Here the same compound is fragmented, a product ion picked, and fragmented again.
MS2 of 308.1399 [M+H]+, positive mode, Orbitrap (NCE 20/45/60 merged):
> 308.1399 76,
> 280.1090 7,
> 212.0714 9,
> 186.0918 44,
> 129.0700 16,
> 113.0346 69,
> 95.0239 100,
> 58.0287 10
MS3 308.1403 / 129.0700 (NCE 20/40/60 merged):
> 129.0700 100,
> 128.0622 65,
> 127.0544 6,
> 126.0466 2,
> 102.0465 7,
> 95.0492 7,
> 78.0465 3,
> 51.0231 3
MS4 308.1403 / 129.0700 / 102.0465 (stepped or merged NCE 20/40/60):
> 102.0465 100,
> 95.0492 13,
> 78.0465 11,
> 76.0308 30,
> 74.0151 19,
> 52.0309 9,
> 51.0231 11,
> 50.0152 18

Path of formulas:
C18H18N3O2+, minus C8H9N3O2 gives C10H9+, minus C2H3 gives C8H6+
Neutral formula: C18H17N3O2. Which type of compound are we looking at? Naphthalenes / Naphthalenecarboxylic acids and derivatives. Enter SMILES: CNC(=O)c1ccc2cc(C3(O)CCn4cncc43)ccc2c1. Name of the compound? Orteronel.
